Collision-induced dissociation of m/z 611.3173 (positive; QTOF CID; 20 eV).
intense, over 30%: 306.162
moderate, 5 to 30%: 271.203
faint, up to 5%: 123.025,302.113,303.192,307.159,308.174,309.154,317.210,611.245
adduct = [2M+H]+
formula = C16H20FN3O2
